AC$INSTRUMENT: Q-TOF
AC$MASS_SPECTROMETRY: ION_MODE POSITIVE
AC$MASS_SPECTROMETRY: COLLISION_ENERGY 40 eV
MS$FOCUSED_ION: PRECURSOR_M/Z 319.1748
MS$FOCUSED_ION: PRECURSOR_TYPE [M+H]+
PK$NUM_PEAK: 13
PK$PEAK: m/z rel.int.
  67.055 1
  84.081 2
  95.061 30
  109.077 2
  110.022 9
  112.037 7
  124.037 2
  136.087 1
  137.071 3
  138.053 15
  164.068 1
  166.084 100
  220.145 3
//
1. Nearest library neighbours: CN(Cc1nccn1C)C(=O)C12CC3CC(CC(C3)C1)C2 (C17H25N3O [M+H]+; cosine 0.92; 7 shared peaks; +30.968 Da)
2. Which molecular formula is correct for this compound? C14H21F3N4O
3. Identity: 3-(1-methyl-1H-pyrazol-5-yl)-N-[1-(2,2,2-trifluoroethyl)piperidin-3-yl]propanamide
4. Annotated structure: Cn1nccc1CCC(=O)NC1CCCN(CC(F)(F)F)C1
